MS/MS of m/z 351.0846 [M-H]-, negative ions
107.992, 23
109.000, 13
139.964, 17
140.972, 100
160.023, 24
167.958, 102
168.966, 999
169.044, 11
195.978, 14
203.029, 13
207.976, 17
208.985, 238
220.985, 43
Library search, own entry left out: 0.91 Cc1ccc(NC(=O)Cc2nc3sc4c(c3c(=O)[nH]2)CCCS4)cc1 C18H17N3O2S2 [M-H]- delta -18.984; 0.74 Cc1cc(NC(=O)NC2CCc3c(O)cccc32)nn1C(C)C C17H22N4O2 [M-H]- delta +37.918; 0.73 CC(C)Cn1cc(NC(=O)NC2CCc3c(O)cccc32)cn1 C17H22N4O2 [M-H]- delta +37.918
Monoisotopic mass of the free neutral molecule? 352.0915
Which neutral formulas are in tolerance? C16H20N2O3S2 (+1.0 ppm), C17H21O4PS (+5.8 ppm), C11H24Cl2FN2O3P (+9.4 ppm); 119 CHNOPSFCl formulas within 10 ppm
Molecular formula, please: C16H20N2O3S2
What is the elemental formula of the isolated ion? C16H19N2O3S2-
Functional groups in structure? ester, thioether, thiophene, pyrimidine
Proposed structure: CCOC(=O)C(C)CCc1nc2sc3c(c2c(=O)[nH]1)CCCS3
Title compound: ethyl 2-methyl-4-{3-oxo-8,10-dithia-4,6-diazatricyclo[7.4.0.0,2,7]trideca-1(9),2(7),5-trien-5-yl}butanoate
Instrument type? Bruker timsTOF Pro 2
Collision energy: 60 eV
Collision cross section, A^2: 186.2
